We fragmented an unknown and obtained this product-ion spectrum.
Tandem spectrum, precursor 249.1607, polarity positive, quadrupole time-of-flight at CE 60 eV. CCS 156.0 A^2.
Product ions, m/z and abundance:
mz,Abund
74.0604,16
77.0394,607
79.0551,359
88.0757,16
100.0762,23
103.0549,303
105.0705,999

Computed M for [M+H]+: 249.1607 - 1.0073 = 248.1534
At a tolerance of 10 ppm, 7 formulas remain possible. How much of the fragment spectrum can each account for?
C11H21FN2O3 -0.8 ppm, 2%
C7H20N8S +1.0 ppm, 18%
C14H20N2O2 +3.8 ppm, 100%
C9H21ClN6 +7.3 ppm, 2%
m/z 105.0705 fits C8H9+ from C14H20N2O2 but has no sub-formula in C7H20N8S.
Of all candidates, C14H20N2O2 explains the product ions best (+3.8 ppm, RDBE 6).
So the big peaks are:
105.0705 C8H9+, loss of C6H12N2O2
103.0549 C8H7+, loss of C6H14N2O2
79.0551 C6H7+, loss of C8H14N2O2
77.0394 C6H5+, loss of C8H16N2O2; phenyl
Substructures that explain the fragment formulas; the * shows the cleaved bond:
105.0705 *Cc1cccc(C)c1
103.0549 *Cc1cccc(C)c1
79.0551 *c1cccc(*)c1
77.0394 *c1cccc(*)c1
All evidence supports C14H20N2O2 with the connectivity Cc1cccc(CC(=O)N2CCOC(CN)C2)c1.
